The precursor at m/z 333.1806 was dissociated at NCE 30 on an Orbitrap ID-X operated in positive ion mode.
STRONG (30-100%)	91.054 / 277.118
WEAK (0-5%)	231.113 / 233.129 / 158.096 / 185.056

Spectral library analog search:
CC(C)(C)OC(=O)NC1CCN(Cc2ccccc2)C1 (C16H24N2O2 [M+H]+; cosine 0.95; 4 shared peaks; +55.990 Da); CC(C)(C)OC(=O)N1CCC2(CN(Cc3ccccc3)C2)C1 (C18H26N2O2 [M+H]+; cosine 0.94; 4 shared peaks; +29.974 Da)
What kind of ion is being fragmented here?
[M+H]+
What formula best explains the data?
C18H24N2O4
What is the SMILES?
CC(C)(C)OC(=O)N1CC2CC1C(C(=O)O)N2Cc1ccccc1
